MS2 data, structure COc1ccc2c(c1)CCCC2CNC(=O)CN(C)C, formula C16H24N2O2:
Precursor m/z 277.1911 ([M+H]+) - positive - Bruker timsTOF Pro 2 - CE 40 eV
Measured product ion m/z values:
++ (5-30%): [159.0800 [C11H11O+] 147.0807 [C10H11O+] 146.0729 [C10H10O+] 145.0656 [C10H9O+] 143.0867 [C11H11+] 133.0658 [C9H9O+] 128.0633 [C10H8+] 121.0651 [C8H9O+] 105.0706 [C8H9+] 91.0542 [C7H7+]]
+++ (>30%): [175.1122 [C12H15O+] 160.0891 [C11H12O+]]
Collision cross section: 165.5
